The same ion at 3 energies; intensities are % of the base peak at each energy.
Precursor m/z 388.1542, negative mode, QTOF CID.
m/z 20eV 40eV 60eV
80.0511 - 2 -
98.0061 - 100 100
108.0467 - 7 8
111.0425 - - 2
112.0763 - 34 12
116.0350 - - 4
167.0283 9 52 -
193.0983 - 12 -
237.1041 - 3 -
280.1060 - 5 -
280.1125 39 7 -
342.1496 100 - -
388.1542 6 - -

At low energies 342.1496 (C15H24N3O4S-) dominates the spectrum; 98.0061 (C4H4NS-) does so at high energies.
adduct	[M+HCOO]-
fragments	342.1496 C15H24N3O4S-, 280.1125 C13H18N3O2S-, 193.0983 C10H13N2O2-, 167.0283 C7H7N2OS-, 112.0763 C6H10NO-, 98.0061 C4H4NS-
formula	C15H25N3O4S
smiles	Cc1csc(C(C)NC(=O)NCC2(OCCO)CCOCC2)n1
